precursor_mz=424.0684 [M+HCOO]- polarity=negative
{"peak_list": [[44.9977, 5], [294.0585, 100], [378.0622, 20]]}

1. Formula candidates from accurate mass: C21H17NO2S2 (+0.3 ppm), C11H22ClNO9S (-0.5 ppm), C13H11ClFN9O2 (-1.7 ppm), C11H15FN5O7P (+2.3 ppm), C16H18ClN5S2 (+2.6 ppm); 74 CHNOPSFCl formulas within 5 ppm
2. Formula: C21H17NO2S2
3. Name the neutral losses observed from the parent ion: CH2O2 (formic acid from the adduct) to 378.0622
4. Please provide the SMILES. O=C(NCC(O)(c1ccsc1)c1cccs1)c1cccc2ccccc12
5. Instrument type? Orbitrap ID-X
6. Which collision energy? NCE 20
